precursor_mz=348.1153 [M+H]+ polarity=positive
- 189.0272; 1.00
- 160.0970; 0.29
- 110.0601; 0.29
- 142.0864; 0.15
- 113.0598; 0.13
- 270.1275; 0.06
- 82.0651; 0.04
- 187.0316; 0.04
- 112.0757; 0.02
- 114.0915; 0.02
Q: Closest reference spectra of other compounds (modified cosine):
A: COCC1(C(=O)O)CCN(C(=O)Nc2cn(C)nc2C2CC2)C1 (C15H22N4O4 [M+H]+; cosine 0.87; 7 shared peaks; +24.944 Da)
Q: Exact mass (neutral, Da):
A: 347.1093
Q: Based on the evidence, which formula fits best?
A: C14H16F3N3O4
Q: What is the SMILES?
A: C1N(C(=O)Nc2ccc(C(F)(F)F)nc2)CCC1(COC)C(=O)O
Q: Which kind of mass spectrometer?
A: Orbitrap ID-X
Q: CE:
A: NCE 30%
